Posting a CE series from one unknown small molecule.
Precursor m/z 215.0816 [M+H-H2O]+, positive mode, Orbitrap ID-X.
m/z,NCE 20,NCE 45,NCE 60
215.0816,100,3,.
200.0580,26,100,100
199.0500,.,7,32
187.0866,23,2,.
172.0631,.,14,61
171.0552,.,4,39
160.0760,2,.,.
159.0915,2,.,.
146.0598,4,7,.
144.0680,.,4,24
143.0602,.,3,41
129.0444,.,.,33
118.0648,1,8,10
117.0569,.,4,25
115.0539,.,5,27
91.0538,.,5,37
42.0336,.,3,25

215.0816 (C12H11N2O2+) dominates at low energy and 200.0580 (C11H8N2O2+) at high energy.
Q: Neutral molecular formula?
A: C12H12N2O3
Q: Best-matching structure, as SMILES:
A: COc1ccccc1-c1nn(C)cc1C(=O)O
